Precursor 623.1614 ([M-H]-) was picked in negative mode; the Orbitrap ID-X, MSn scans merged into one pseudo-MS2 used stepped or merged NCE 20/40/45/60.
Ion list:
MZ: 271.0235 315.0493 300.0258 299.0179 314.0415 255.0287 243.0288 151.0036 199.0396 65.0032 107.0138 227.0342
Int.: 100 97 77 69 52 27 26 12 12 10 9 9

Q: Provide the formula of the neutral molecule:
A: C28H32O16
Q: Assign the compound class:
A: Phenylpropanoids and polyketides > Flavonoids > Flavonoid glycosides
Q: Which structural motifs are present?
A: phenol; alcohol; methoxy; glycoside; benzene ring
Q: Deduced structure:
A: COc1cc(-c2oc3cc(O)cc(O)c3c(=O)c2OC2OC(COC3OC(C)C(O)C(O)C3O)C(O)C(O)C2O)ccc1O
Q: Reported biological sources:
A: Calendula officinalis, Ginkgo biloba and others
